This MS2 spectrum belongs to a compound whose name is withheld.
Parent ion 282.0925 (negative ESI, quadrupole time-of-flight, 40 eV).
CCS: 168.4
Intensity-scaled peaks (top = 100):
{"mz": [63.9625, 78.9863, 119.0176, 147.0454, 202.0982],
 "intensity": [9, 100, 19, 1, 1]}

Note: [M-H]- assumed; M = 282.0925 + 1.0073 = 283.0998 Da.
10 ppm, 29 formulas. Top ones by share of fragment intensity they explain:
C9H18FN3O4S -1.5 ppm, 99%
C12H17N3O3S +2.5 ppm, 100%
C10H22NO4PS -3.3 ppm, 99%
C11H22ClNO3S -3.9 ppm, 99%
Note: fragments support C12H17N3O3S best. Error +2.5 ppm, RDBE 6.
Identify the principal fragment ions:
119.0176 C4H7O2S-, loss of C8H9N3O
78.9863 CH3O2S-, loss of C11H13N3O
63.9625 O2S-, loss of C12H16N3O
Verdict: 1-methanesulfonyl-N-[2-(propan-2-yl)pyrimidin-5-yl]cyclopropane-1-carboxamide, formula C12H17N3O3S, SMILES CC(C)c1ncc(NC(=O)C2(S(C)(=O)=O)CC2)cn1.
